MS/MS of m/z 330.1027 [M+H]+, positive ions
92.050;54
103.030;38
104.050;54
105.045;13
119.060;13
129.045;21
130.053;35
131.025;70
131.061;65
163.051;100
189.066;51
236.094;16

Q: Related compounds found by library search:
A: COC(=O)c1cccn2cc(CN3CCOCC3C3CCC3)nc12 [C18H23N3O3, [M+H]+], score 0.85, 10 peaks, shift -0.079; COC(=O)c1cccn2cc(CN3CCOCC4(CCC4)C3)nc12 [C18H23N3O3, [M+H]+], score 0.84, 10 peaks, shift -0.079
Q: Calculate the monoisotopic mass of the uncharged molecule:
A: 329.0946
Q: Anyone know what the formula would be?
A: C15H15N5O2S
Q: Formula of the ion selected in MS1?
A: C15H16N5O2S+
Q: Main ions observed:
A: 189.066 C10H9N2O2+; 163.051 C8H7N2O2+; 131.061 C8H7N2+; 131.025 C7H3N2O+; 130.053 C8H6N2+; 129.045 C8H5N2+; 119.060 C7H7N2+
Q: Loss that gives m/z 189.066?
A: C5H7N3S
Q: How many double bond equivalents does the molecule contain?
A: 11
Q: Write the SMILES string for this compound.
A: n1c(C)cc(N)nc1SCc1cn2cccc(C(=O)OC)c2n1
Q: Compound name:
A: methyl 2-{[(4-amino-6-methylpyrimidin-2-yl)sulfanyl]methyl}imidazo[1,2-a]pyridine-8-carboxylate
Q: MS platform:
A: Bruker timsTOF Pro 2
Q: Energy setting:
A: 60 eV
Q: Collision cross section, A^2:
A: 172.1
